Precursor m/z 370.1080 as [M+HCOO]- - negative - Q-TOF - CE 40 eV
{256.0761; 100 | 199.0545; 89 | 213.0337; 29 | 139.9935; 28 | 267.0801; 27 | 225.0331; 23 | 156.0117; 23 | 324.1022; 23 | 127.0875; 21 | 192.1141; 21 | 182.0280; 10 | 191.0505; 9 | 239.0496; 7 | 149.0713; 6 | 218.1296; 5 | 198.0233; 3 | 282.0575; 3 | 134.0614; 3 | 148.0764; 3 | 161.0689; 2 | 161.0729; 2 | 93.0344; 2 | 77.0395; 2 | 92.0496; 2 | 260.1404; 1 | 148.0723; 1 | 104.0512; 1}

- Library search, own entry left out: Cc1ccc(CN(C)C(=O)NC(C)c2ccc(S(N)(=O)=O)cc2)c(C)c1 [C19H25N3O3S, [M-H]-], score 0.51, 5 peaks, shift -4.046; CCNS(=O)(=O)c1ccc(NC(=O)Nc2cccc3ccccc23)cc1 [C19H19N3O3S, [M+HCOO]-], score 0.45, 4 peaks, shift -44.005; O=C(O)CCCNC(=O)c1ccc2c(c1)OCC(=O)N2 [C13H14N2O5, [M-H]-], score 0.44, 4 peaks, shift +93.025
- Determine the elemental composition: C14H19N3O4S
- What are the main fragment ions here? 267.0801 C12H15N2O3S-; 256.0761 C10H14N3O3S-; 225.0331 C9H9N2O3S-; 213.0337 C8H9N2O3S-; 199.0545 C8H11N2O2S-
- Functional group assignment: amide, lactam, sulfonamide, benzene ring
- Propose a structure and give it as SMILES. CNC(=O)c1ccc(S(=O)(=O)N2CCNC(=O)CC2C)cc1
